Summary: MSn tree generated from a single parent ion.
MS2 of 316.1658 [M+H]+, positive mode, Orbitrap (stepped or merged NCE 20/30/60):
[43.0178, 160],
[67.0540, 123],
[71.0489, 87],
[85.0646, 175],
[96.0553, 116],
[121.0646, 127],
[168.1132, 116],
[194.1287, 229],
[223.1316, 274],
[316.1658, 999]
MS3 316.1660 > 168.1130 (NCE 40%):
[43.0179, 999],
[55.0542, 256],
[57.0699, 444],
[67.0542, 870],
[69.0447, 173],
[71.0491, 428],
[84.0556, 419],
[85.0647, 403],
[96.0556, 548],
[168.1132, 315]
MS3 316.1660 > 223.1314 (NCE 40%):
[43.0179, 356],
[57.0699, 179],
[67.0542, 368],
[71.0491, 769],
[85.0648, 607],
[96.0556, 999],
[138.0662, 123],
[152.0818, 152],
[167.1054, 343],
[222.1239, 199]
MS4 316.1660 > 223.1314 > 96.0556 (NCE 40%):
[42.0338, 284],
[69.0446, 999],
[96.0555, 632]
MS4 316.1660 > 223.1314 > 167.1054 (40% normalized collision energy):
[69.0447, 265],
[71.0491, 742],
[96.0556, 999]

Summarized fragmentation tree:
C17H22N3O3+ -(C9H8O2)-> C8H14N3O+
C17H22N3O3+ -(C6H5O)-> C11H17N3O2+ -(C7H11O2)-> C4H6N3+
C17H22N3O3+ -(C6H5O)-> C11H17N3O2+ -(C3H4O)-> C8H13N3O+
- Molecular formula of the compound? C17H21N3O3
- What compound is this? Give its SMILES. N(C(=O)C(C)Oc1ccccc1)c1cnn(CC2CCCO2)c1
